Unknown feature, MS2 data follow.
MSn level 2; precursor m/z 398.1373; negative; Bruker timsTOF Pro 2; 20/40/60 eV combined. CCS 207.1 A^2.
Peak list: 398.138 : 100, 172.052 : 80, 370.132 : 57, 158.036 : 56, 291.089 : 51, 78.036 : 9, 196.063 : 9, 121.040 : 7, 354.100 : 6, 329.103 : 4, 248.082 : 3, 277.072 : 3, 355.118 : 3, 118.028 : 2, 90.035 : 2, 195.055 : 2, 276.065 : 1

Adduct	[M-H]-
Neutral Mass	399.1444
Precursor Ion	C21H16N7O2-
Fragments	121.040 C6H5N2O-, 78.036 C5H4N-
Formula	C21H17N7O2
Rdbe	17
Smiles	Cc1nnnn1-c1cccc(NC(=O)c2cccc(NC(=O)c3cccnc3)c2)c1
Name	N-(3-{[3-(5-methyl-1H-1,2,3,4-tetrazol-1-yl)phenyl]carbamoyl}phenyl)pyridine-3-carboxamide
